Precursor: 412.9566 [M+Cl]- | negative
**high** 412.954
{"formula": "C12H12FIN2O3", "instrument": "Orbitrap ID-X", "collision_energy": "NCE 15%"}
